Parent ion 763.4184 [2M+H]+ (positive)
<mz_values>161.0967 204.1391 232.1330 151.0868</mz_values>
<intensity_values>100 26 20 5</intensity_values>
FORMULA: C22H27N3O3
FRAGMENTS: 232.1330 C14H18NO2+, 204.1391 C13H18NO+, 161.0967 C11H13O+
NAME: 2-[(4-tert-butylphenyl)formamido]-N-(4-acetamidophenyl)propanamide
SMILES: CC(=O)Nc1ccc(NC(=O)C(C)NC(=O)c2ccc(C(C)(C)C)cc2)cc1
INSTRUMENT: Bruker timsTOF Pro 2
COLLISION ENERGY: 60 eV
CCS: 289.4
